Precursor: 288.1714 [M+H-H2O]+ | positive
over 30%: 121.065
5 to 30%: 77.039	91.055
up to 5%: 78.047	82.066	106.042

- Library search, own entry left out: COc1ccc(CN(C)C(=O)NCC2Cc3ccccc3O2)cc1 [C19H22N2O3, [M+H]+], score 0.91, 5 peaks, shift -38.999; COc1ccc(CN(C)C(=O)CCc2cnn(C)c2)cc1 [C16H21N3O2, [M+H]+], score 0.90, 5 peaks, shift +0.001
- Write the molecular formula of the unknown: C16H23N3O3
- Name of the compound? (2R,3S)-2-methyl-N-{2-[3-(methylcarbamoyl)phenyl]ethyl}morpholine-3-carboxamide
- Give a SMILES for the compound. CNC(=O)c1cccc(CCNC(=O)C2NCCOC2C)c1
- Which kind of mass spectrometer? Bruker timsTOF Pro 2
- CE: 40 eV
- Collision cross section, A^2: 167.2
